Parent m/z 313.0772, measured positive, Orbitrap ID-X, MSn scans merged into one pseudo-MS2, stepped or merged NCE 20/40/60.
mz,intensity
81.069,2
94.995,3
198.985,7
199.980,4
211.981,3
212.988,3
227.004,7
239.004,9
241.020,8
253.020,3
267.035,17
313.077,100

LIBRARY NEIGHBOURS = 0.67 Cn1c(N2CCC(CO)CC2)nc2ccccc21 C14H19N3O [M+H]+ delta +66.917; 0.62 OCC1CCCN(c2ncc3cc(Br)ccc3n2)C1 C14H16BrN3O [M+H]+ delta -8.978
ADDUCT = [M+H]+
FORMULA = C14H17ClN2O2S
FRAGMENTS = 267.035 C12H12ClN2OS+; 241.020 C10H10ClN2OS+; 239.004 C10H8ClN2OS+; 227.004 C9H8ClN2OS+; 212.988 C8H6ClN2OS+
SMILES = COc1ccc(Cl)c2sc(N3CCCC(CO)C3)nc12
